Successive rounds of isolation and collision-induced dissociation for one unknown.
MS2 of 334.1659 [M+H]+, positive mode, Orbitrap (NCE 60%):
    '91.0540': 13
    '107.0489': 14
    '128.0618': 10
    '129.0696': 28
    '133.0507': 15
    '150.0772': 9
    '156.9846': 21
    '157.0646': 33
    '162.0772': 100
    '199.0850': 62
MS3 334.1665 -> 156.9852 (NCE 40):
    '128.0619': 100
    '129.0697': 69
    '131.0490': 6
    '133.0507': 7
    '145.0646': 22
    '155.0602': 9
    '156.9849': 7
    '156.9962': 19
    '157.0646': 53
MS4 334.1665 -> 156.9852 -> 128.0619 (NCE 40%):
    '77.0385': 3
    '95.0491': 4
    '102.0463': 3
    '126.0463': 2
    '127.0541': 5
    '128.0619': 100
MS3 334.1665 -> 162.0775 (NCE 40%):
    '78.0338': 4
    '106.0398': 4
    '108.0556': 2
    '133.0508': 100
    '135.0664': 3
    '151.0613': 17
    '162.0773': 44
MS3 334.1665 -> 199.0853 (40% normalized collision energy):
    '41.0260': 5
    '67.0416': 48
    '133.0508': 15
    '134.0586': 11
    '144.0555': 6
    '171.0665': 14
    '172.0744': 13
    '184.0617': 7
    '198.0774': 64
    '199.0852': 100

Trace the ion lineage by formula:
C19H20N5O+ -(C12H12O)-> C7H8N5+
C19H20N5O+ -(C9H11O)-> C10H9N5+
Which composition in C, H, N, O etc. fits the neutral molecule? C19H19N5O. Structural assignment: Cn1ncc2c(N3CCCC4(C=Cc5ccccc5O4)C3)ncnc21.
